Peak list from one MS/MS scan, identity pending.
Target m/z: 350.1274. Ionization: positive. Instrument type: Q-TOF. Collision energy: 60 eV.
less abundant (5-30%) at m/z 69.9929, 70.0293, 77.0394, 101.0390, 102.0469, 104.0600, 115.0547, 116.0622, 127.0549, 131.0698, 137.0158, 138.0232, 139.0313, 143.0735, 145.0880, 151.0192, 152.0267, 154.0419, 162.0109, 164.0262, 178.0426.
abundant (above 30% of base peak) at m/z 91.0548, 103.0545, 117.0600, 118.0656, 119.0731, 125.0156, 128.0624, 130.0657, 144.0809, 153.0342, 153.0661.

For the [M+H]+ case the neutral comes to 350.1274 - 1.0073 = 349.1201 Da.
With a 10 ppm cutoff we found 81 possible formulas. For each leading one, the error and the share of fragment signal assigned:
C17H20ClN3O3 +2.3 ppm, 92%
C16H20N3O4P +2.8 ppm, 92%
C15H16FN5O4 +4.3 ppm, 92%
C15H17ClFN7 -4.8 ppm, 87%
Fragment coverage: C17H20ClN3O3 equals C16H20N3O4P. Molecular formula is C17H20ClN3O3 (+2.3 ppm, RDBE 9).
Consistent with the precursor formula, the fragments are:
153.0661 C7H9N2O2+, loss of C10H12ClNO
130.0657 C9H8N+, loss of C8H13ClN2O3
128.0624 C10H8+, loss of C7H13ClN3O3
125.0156 C7H6Cl+, loss of C10H15N3O3; chlorobenzyl
119.0731 C8H9N+, loss of C9H12ClN2O3
118.0656 C8H8N+, loss of C9H13ClN2O3
103.0545 C8H7+, loss of C9H14ClN3O3
Note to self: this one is CC(C)c1cc(NC(=O)N2CCOC(c3cccc(Cl)c3)C2)no1, C17H20ClN3O3.
